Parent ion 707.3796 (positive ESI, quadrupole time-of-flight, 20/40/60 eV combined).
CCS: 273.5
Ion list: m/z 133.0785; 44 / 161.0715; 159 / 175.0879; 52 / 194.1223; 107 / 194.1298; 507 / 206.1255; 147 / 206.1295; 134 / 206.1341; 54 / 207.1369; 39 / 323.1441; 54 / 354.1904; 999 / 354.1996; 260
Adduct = [2M+H]+
Formula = C19H23N5O2
Rdbe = 11
Name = (5R,6S)-1-methyl-5-{[(5-methyl-1,3-benzoxazol-2-yl)amino]methyl}-6-(1-methyl-1H-pyrazol-4-yl)piperidin-2-one
Smiles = Cc1ccc2oc(NCC3CCC(=O)N(C)C3c3cnn(C)c3)nc2c1
